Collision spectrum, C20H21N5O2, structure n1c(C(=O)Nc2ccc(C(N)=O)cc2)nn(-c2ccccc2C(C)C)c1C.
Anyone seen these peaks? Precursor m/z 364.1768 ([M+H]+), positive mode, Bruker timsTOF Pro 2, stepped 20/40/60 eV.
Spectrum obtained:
dominant: 228.1138 [C13H14N3O+] 364.1778 [C20H22N5O2+] | intermediate: 91.0544 [C7H7+] 119.0614 [C7H7N2+] 120.0449 [C7H6NO+] 158.0927 246.1242 | minor: 115.0546 117.0577 118.0650 133.0830 143.0705 144.0743 346.1663 [C20H20N5O+]
CCS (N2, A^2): 199.5
